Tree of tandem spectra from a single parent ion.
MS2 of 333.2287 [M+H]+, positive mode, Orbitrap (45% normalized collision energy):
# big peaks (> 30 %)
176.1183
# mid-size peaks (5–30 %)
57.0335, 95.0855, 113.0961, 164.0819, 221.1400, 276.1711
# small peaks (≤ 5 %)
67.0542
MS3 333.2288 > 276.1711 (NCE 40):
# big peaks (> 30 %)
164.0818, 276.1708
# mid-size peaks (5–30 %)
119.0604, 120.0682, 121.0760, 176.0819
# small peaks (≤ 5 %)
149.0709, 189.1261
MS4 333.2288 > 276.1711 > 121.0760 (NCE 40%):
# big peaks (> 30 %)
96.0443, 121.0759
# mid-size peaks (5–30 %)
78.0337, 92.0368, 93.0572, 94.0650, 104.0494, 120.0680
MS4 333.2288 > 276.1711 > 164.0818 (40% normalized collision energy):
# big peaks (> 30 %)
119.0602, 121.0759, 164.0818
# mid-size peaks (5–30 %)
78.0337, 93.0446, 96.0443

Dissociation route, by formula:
C18H29N4O2+ -(C3H7N)-> C15H22N3O2+ -(C8H13NO2)-> C7H9N2+
C18H29N4O2+ -(C3H7N)-> C15H22N3O2+ -(C7H12O)-> C8H10N3O+
FORMULA	C18H28N4O2
SMILES	CN1CCN(c2cccc(C(=O)NCC3(C)CCCCO3)n2)CC1
